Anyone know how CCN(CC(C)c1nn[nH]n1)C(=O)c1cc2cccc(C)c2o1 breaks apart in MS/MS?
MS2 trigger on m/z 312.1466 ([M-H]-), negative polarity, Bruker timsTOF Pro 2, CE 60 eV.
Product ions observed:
INTENSE (above 30% of base peak): 131.0508 [C9H7O-]. MODERATE (5-30%): 238.0622; 130.0423. FAINT (below 5%): 240.0781; 239.0696; 225.0766; 196.0410; 116.0269.
CCS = 180.1
